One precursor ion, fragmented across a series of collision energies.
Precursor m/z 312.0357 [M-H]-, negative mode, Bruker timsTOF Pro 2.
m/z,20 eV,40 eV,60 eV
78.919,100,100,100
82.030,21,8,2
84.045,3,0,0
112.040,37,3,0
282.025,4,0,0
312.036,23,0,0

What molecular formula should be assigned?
C12H16BrN3O2
Deduced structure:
C=CC(CO)NC(=O)c1nc(C(C)C)ncc1Br
